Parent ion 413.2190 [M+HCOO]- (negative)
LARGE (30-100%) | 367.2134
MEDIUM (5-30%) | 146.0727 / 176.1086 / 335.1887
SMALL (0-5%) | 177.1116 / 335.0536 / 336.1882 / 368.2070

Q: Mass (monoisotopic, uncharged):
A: 368.2212
Q: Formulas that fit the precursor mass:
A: C13H32N6O4S (+0.6 ppm), C21H28N4O2 (-1.2 ppm), C14H33N4O5P (+5.3 ppm), C17H24N10 (+6.1 ppm), C9H25F5N10 (+6.6 ppm); 38 CHNOPSFCl formulas within 10 ppm
Q: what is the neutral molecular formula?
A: C21H28N4O2
Q: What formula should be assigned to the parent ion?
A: C22H29N4O4-
Q: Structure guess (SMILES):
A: O(C)C1CC(CNC(=O)c2ccc(CC(C)C)cc2)N(c2ccncn2)C1
Q: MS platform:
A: Bruker timsTOF Pro 2
Q: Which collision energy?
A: stepped 20/40/60 eV
Q: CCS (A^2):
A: 223.1
